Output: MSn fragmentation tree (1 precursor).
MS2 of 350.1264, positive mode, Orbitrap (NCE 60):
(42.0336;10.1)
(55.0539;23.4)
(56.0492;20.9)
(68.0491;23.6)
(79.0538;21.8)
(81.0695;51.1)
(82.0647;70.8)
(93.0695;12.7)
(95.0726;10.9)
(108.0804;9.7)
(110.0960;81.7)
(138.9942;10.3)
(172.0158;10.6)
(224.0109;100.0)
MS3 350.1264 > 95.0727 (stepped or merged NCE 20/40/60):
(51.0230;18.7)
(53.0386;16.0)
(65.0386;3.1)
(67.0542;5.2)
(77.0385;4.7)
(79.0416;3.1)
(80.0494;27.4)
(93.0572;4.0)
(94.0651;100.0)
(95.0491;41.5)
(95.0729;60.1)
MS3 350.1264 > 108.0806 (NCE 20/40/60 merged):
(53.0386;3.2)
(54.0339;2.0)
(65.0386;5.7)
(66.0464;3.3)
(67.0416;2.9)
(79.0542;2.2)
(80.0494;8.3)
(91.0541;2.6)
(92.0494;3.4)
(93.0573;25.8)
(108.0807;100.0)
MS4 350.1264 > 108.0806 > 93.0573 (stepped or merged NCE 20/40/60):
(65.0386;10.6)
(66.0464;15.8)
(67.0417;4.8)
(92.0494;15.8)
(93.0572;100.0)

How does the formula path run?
C17H21ClN3O3+ -(C11H12ClN2O3)-> C6H9N+
C17H21ClN3O3+ -(C10H11ClN2O3)-> C7H10N+ -(CH3)-> C6H7N+
{"adduct": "[M+H]+", "formula": "C17H20ClN3O3", "smiles": "CN1C(=O)COc2c(C(=O)NC3CN4CCC3CC4)cc(Cl)cc21", "name": "Azasetron"}
